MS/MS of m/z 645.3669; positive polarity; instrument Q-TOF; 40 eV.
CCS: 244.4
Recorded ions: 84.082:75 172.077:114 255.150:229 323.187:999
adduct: [2M+H]+
formula: C19H22N4O
rdbe: 11
groups: amide; benzene ring; indole; piperidine; imidazole
smiles: CCc1cccc2c(C(=O)N3CCCC(n4ccnc4)C3)c[nH]c12
name: 7-ethyl-3-[3-(1H-imidazol-1-yl)piperidine-1-carbonyl]-1H-indole
